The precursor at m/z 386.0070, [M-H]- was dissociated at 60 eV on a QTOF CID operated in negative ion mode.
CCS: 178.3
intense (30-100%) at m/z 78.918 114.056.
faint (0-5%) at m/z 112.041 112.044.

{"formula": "C15H18BrNO4S", "diagnostic_ions": "78.918 = bromide", "rdbe": "7", "smiles": "O=C(O)C1CCN(C(=O)CCCS(=O)c2ccc(Br)cc2)C1"}
